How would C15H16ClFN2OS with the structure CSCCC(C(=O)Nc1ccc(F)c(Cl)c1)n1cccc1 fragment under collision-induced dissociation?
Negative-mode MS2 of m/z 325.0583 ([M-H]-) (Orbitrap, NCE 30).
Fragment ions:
strong (>30%): 46.9955 [CH3S-] 277.0549 [C14H11ClFN2O-]
medium (5-30%): 66.0343 [C4H4N-] 106.0657 [C7H8N-] 210.0122 [C10H6ClFNO-] 325.0587 [C15H15ClFN2OS-]
weak (<5%): 144.0016 [C6H4ClFN-] 169.9809 [C7H2ClFNO-] 180.0019 [C9H4ClFN-]
